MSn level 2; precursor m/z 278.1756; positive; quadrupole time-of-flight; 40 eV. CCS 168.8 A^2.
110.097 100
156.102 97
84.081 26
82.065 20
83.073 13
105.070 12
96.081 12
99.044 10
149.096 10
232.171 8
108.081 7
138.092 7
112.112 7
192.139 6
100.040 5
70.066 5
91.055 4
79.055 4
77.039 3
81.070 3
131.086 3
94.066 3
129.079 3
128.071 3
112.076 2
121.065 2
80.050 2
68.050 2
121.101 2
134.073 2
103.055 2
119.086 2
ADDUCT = [M+H]+
NEUTRAL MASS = 277.1678
FORMULA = C16H23NO3
RDBE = 6
SMILES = Cc1ccc(C)c(OCCN2CCCC(C(=O)O)C2)c1
NAME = 1-[2-(2,5-dimethylphenoxy)ethyl]piperidine-3-carboxylic acid
